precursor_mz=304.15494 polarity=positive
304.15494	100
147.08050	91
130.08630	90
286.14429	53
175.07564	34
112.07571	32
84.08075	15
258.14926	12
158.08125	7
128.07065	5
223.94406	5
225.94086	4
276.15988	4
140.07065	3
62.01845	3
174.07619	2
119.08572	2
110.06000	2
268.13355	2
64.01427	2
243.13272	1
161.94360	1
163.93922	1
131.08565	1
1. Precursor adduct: [M+H]+
2. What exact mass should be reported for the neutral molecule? 303.1471
3. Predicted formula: C17H21NO4
4. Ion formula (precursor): C17H22NO4+
5. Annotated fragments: 286.14429 C17H20NO3+; 147.08050 C10H11O+; 130.08630 C6H12NO2+
6. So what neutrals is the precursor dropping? H2O (water) to 286.14429
7. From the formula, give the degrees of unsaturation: 8
8. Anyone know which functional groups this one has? carboxylic acid; amide; benzene ring; piperidine
9. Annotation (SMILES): Cc1cc2c(cc1C)OC(C(=O)N1CCCC(C(=O)O)C1)C2
10. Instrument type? Orbitrap ID-X
11. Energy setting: NCE 20
